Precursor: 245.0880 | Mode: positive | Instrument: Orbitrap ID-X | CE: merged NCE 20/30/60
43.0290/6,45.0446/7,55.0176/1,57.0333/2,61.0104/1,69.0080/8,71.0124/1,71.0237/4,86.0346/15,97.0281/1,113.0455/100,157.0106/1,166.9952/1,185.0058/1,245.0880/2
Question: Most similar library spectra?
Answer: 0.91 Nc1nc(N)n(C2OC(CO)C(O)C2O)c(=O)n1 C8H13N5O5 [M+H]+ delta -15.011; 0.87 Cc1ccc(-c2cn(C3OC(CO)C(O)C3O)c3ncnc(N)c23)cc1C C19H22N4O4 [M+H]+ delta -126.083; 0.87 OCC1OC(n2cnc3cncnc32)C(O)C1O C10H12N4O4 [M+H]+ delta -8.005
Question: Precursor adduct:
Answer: [M+H]+
Question: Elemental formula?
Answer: C8H12N4O5
Question: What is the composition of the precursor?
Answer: C8H13N4O5+
Question: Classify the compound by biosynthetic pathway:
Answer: Carbohydrates / Nucleosides
Question: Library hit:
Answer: 5-azacytidine
Question: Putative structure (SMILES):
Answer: n1(C2OC(CO)C(O)C2O)cnc(N)nc1=O
Question: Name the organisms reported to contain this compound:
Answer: Streptomyces sparsogenes
